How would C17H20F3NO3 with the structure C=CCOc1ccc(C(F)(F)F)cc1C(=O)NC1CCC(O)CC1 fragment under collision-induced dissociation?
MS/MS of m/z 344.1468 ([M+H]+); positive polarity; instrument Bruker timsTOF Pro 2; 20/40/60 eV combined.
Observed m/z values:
# LARGE (above 30% of base peak)
81.0701, 189.0163, 344.1470
# MEDIUM (5-30%)
79.0545, 96.0811, 98.0969, 99.0808, 114.0915, 161.0210, 175.0373, 183.0618, 206.0432, 229.0474, 246.0746, 286.1049
# SMALL (below 5%)
77.0390, 97.0653, 127.0356, 201.0168, 203.0683
CCS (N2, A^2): 181.1
